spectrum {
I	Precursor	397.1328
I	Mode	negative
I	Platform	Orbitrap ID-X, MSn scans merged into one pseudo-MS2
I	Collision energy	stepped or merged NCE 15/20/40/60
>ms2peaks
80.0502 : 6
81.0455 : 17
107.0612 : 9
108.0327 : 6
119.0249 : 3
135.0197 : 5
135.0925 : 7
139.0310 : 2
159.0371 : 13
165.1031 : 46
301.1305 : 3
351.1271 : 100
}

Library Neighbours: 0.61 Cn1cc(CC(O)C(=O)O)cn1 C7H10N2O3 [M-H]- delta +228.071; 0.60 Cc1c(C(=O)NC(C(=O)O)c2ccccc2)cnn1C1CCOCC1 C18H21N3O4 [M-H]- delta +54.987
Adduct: [M+HCOO]-
Formula: C16H18F2N4O3
Fragments: 351.1271 C16H17F2N4O3-, 165.1031 C9H13N2O-, 81.0455 C4H5N2-
Smiles: n1cc(NC(=O)c2cnn(C3CCOCC3)c2C)ccc1OC(F)F
